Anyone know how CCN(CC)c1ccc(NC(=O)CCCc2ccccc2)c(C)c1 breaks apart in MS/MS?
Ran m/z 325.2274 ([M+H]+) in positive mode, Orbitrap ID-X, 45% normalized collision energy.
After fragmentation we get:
91.0539: 6.6 <C7H7+>; 135.0914: 16.7; 149.1072: 14.9 <C9H13N2+>; 150.1149: 100.0 <C9H14N2+>; 151.0992: 2.9; 151.1227: 2.8 <C9H15N2+>; 176.1183: 6.5; 192.1257: 35.6 <C11H16N2O+>; 296.1890: 24.7 <C19H24N2O+>
